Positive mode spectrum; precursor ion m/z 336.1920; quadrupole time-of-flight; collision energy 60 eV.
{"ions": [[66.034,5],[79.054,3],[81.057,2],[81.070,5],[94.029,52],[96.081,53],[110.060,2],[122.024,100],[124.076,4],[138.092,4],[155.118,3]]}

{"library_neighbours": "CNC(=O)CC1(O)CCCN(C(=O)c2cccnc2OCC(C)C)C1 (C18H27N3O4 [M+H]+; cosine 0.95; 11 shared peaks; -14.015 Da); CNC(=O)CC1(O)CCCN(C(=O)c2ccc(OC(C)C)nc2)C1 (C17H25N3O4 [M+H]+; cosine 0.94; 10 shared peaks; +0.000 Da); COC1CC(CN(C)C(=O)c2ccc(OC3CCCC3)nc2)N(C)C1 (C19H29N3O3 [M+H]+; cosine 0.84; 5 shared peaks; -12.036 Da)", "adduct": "[M+H]+", "formula": "C17H25N3O4", "fragments": "138.092 C8H12NO+; 124.076 C7H10NO+; 122.024 C6H4NO2+; 96.081 C6H10N+; 94.029 C5H4NO+; 81.070 C6H9+; 79.054 C6H7+; 66.034 C4H4N+", "smiles": "CC(C)Oc1ncccc1C(=O)N1CCCC(O)(CC(=O)NC)C1"}
